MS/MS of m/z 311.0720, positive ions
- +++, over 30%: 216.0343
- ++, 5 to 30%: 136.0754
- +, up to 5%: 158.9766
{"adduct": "[M+H]+", "formula": "C15H16Cl2N2O", "fragments": "216.0343 C10H12Cl2N+; 136.0754 C8H10NO+", "smiles": "Clc1cccc(CNCCCOc2ccccn2)c1Cl", "instrument": "Orbitrap ID-X", "collision_energy": "20% (normalized)"}
